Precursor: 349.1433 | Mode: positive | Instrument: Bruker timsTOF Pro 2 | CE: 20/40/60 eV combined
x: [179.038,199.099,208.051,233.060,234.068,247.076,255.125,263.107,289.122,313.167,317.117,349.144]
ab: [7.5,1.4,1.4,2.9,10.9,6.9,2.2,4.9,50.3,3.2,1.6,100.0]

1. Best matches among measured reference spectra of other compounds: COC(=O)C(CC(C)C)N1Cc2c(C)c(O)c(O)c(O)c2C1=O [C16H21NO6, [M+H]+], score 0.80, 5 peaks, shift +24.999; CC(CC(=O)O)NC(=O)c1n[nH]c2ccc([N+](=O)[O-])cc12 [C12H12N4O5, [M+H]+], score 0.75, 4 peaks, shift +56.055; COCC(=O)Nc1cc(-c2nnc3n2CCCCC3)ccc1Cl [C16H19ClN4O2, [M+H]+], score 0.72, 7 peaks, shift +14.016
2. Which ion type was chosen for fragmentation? [M+H]+
3. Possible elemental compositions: C9H23Cl2FN8O (+1.2 ppm), C10H20F4N6OS (+1.4 ppm), C17H21ClN4O2 (+2.1 ppm), C23H21FS (+3.5 ppm); 83 CHNOPSFCl formulas within 10 ppm
4. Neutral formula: C17H21ClN4O2
5. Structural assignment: COC(C)C(=O)Nc1cc(-c2nnc3n2CCCCC3)ccc1Cl
